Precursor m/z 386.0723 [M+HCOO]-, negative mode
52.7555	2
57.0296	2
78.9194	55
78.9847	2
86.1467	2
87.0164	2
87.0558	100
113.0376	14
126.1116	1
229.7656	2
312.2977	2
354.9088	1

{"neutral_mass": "341.0739", "formula": "C14H20BrN3O2", "fragments": "113.0376 C4H5N2O2-; 87.0558 C3H7N2O-; 78.9194 Br-", "diagnostic_ions": "78.9194 = bromide", "name": "2-({[2-(3-bromophenyl)-2-methylpropyl]carbamoyl}amino)-N-methylacetamide", "smiles": "CNC(=O)CNC(=O)NCC(C)(C)c1cccc(Br)c1", "instrument": "Bruker timsTOF Pro 2", "collision_energy": "60 eV", "ccs": "185.8"}
